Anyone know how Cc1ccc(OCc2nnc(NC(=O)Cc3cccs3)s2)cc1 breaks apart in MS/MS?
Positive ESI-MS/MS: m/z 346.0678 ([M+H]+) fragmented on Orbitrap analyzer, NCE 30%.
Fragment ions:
97.0105 -- 10
114.0119 -- 100
115.0197 -- 11
210.0157 -- 18
222.0699 -- 37
238.0108 -- 9
239.0185 -- 9
248.0493 -- 4
